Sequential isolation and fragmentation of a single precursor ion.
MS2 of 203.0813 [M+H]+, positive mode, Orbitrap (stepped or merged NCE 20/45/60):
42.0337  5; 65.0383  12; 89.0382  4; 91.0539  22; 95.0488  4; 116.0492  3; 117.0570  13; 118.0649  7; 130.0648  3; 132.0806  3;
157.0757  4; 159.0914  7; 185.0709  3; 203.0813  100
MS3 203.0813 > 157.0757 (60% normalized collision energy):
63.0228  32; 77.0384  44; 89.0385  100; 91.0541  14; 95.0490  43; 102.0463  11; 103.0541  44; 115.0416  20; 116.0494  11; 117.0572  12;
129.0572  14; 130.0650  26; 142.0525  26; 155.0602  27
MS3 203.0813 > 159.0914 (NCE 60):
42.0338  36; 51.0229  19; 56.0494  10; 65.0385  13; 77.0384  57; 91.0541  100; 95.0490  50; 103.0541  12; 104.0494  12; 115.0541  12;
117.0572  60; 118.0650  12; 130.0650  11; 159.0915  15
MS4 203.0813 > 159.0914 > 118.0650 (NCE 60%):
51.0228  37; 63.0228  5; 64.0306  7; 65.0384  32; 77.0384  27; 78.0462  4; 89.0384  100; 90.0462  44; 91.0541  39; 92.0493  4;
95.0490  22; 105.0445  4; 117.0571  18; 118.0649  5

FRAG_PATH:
C11H11N2O2+ -(CH2O2)-> C10H9N2+
C11H11N2O2+ -(CO2)-> C10H11N2+ -(C2H3N)-> C8H8N+
What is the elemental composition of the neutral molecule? C11H10N2O2
Structure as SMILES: Cc1ccn(-c2cccc(C(=O)O)c2)n1
